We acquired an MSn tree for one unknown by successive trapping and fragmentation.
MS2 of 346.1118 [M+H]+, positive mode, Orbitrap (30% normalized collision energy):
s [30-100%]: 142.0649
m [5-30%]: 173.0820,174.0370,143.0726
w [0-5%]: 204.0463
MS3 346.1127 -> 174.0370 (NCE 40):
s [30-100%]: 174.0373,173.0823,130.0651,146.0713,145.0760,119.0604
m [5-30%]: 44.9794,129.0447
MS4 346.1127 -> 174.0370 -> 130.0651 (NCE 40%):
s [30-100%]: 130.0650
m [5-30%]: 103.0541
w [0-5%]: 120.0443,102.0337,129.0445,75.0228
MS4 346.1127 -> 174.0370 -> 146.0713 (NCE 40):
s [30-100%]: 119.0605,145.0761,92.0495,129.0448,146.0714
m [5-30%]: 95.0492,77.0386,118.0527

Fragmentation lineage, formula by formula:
C19H16N5S+ -(C9H8N4)-> C10H8NS+ -(CS)-> C9H8N+
Q: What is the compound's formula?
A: C19H15N5S
Q: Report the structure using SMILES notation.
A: c1ccc2cc(CSc3nnc4n(C)c5ccccc5n34)cnc2c1
